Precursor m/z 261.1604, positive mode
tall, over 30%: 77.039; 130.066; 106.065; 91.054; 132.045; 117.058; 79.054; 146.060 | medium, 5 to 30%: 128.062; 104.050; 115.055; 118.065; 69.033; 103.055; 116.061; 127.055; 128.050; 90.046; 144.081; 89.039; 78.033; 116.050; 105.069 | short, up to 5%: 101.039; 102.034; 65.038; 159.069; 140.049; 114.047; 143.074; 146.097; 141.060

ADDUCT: [M+H]+
NEUTRAL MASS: 260.1525
CANDIDATE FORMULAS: C15H20N2O2 (+2.5 ppm), C14H25ClO2 (-4.6 ppm), C10H20F4N2O (+7.5 ppm); 8 CHNOPSFCl formulas within 10 ppm
FORMULA: C15H20N2O2
PRECURSOR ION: C15H21N2O2+
DIAGNOSTIC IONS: 91.054 = benzyl/tropylium, 77.039 = phenyl
RDBE: 7
NAME: N-{3-[(2-methylpropanamido)methyl]phenyl}cyclopropanecarboxamide
SMILES: CC(C)C(=O)NCc1cccc(NC(=O)C2CC2)c1
INSTRUMENT: Bruker timsTOF Pro 2
COLLISION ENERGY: 60 eV
CCS: 160.4
